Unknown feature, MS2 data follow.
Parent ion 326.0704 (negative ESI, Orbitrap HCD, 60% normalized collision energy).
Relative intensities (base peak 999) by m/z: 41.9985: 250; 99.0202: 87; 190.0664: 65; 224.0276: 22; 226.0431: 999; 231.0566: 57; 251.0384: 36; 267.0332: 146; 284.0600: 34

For [M-H]- the neutral molecule weighs 326.0704 + 1.0073 = 327.0777.
34 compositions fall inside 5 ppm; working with C17H14ClN3O2 (+0.7 ppm; RDBE 12).
Sub-formulas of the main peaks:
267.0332 C15H8ClN2O-, loss of C2H5NO
226.0431 C14H9ClN-, loss of C3H4N2O2
190.0664 C14H8N-, loss of C3H5ClN2O2
99.0202 C3H3N2O2-, loss of C14H10ClN
41.9985 CNO-, loss of C16H13ClN2O; cyanate
The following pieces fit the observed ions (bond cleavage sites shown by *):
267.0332 *NC(=O)c1[nH]c2ccc(Cl)cc2c1-c1ccccc1
226.0431 *c1[nH]c2ccc(Cl)cc2c1-c1ccccc1
190.0664 *c1ccc2[nH]c(*)c(-c3ccccc3)c2c1
99.0202 *C(=O)NNC(C)=O
Formula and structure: C17H14ClN3O2; Clc1ccc2[nH]c(C(=O)NNC(C)=O)c(-c3ccccc3)c2c1
